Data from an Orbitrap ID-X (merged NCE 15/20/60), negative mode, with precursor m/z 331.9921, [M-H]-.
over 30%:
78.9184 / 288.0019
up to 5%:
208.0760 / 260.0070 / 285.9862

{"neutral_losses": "CO2 (carbon dioxide) to 288.0019", "formula": "C15H12BrNO3", "smiles": "Nc1c(CC(=O)O)cccc1C(=O)c1ccc(Br)cc1", "name": "Bromfenac"}
